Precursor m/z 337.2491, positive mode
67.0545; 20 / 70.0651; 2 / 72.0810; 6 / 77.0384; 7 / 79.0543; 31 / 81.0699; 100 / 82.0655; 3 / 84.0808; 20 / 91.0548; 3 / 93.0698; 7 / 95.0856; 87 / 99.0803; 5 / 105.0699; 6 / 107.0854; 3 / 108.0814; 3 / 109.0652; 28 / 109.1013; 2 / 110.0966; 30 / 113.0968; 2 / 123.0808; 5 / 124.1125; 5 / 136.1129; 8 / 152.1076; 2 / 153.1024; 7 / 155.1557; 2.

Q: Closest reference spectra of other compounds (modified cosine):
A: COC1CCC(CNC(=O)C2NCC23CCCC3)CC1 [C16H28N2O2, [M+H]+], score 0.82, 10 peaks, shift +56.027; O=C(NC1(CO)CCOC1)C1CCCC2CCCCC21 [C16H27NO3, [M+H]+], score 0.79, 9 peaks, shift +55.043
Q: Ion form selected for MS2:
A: [M+H]+
Q: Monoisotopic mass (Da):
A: 336.2413
Q: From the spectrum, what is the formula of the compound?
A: C19H32N2O3
Q: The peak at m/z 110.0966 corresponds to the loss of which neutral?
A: C12H21NO3
Q: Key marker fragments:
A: 84.0808 = tetrahydropyridinium (piperidine type)
Q: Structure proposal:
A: COC(=O)CC1(CC(=O)N2CCC(N3CCCC3)CC2)CCCC1
Q: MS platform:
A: Bruker timsTOF Pro 2
Q: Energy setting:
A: 60 eV
Q: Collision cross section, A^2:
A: 177.4
